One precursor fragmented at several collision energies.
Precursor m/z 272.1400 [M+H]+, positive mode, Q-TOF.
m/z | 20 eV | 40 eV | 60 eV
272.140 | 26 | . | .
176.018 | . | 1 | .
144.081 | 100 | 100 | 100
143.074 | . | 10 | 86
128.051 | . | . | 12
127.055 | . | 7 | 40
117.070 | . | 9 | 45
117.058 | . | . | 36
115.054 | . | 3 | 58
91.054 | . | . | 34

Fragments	144.081 C10H10N+; 143.074 C10H9N+; 128.051 C9H6N+; 127.055 C10H7+; 117.058 C8H7N+; 115.054 C9H7+
Formula	C15H17N3O2
Smiles	CCC1NC(=O)N(CCc2cc3ccccc3[nH]2)C1=O
Name	(5S)-5-ethyl-3-[2-(1H-indol-2-yl)ethyl]imidazolidine-2,4-dione
